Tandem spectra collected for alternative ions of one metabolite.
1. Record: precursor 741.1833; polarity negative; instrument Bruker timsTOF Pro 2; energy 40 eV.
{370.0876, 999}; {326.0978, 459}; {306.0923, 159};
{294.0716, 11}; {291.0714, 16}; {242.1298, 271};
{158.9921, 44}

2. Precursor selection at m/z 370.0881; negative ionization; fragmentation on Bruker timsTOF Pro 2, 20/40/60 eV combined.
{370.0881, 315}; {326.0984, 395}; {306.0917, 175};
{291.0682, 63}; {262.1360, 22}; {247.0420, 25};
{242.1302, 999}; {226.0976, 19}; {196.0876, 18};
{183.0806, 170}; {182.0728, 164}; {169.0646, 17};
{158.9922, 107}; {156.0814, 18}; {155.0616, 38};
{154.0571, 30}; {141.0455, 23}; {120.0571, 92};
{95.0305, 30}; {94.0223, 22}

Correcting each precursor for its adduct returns 371.0953 from 741.1833 as [2M-H]-; 371.0954 from 370.0881 as [M-H]-.
1. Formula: C15H18FN3O5S
2. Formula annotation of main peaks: from the [2M-H]- precursor, 370.0876 C15H17FN3O5S-; 326.0978 C14H17FN3O3S-; 158.9921 C6H4FO2S-
3. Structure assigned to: 3-fluoro-4-{[1-(2-methoxyethyl)-3,5-dimethyl-1H-pyrazol-4-yl]sulfamoyl}benzoic acid
4. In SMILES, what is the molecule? COCCn1nc(C)c(NS(=O)(=O)c2ccc(C(=O)O)cc2F)c1C
